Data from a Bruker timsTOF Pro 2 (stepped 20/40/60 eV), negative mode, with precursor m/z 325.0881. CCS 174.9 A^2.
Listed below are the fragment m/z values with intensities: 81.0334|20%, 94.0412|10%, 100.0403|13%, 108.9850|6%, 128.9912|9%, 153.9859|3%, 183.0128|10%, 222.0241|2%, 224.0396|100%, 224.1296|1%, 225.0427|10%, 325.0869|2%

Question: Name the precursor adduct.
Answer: [M-H]-
Question: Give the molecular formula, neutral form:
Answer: C14H16ClFN4O2
Question: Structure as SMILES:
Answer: CC(CO)NC(=O)Nc1ccnn1Cc1ccc(Cl)c(F)c1
